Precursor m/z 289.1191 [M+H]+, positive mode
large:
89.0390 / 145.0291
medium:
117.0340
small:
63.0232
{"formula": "C15H16N2O4", "precursor_ion": "C15H17N2O4+", "smiles": "O=C(CO)N1CCN(C(=O)c2coc3ccccc23)CC1", "instrument": "Bruker timsTOF Pro 2", "collision_energy": "60 eV", "ccs": "168.4"}
